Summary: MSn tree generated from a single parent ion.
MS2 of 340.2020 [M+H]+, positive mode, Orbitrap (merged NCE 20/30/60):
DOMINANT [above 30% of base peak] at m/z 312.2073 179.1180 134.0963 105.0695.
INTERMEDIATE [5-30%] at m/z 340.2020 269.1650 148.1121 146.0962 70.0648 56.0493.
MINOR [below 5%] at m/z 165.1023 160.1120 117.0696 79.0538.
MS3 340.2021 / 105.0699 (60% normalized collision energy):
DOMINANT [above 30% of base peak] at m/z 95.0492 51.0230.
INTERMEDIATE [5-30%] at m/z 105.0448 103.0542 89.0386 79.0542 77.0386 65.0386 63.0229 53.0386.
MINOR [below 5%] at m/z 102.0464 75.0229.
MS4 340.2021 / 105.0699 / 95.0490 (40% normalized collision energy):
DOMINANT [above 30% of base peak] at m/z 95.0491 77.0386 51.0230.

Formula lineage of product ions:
C20H26N3O2+, minus C12H17N3O2 gives C8H9+
formula	C20H25N3O2
smiles	O=C1NCCCN(Cc2noc3c2CCCC3)C1Cc1ccccc1
